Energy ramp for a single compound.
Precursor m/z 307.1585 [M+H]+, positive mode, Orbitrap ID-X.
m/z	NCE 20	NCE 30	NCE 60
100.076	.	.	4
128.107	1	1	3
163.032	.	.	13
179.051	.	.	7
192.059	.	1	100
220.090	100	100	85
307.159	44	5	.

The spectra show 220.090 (C11H14N3S+) as the strongest signal at low energy, with 192.059 (C9H10N3S+) taking its place at high energy.
Q: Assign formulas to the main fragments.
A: 220.090 C11H14N3S+, 192.059 C9H10N3S+, 163.032 C8H7N2S+
Q: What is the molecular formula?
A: C15H22N4OS
Q: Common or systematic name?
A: N-(5,6-dimethylthieno[2,3-d]pyrimidin-4-yl)-N-[3-(4-morpholinyl)propyl]amine
Q: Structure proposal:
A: Cc1sc2ncnc(NCCCN3CCOCC3)c2c1C
